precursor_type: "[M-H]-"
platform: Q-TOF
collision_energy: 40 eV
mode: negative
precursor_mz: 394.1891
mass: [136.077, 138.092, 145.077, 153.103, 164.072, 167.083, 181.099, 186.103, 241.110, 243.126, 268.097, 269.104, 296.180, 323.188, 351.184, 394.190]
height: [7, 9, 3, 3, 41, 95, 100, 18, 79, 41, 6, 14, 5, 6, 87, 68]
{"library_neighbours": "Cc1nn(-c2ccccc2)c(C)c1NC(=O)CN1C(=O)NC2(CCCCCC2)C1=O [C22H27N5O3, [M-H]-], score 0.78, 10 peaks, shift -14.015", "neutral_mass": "395.1957", "formula": "C21H25N5O3", "precursor_ion": "C21H24N5O3-", "fragments": "351.184 C20H23N4O2-, 241.110 C13H13N4O-, 181.099 C9H13N2O2-, 167.083 C8H11N2O2-, 164.072 C9H10NO2-", "rdbe": "12", "smiles": "Cc1nn(-c2ccccc2)c(C)c1NC(=O)CN1C(=O)NC2(CCCCC2)C1=O"}
